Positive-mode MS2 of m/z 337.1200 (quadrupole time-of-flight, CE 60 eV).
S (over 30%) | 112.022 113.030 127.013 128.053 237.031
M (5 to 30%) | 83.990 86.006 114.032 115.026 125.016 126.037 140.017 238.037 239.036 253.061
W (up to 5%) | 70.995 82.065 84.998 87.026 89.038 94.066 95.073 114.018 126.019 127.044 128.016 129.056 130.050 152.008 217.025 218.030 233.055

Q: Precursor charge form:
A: [M+H]+
Q: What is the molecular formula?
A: C14H19F3N2O2S
Q: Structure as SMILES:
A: C1CCOCC1N(CC(F)(F)F)C(=O)c1cnc(C(C)C)s1
